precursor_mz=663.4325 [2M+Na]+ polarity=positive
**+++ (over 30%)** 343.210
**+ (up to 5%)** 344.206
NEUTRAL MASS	320.2212
FORMULA	C17H28N4O2
FRAGMENTS	343.210 C17H28N4NaO2+
INSTRUMENT	Bruker timsTOF Pro 2
COLLISION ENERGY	40 eV
CCS	282.7
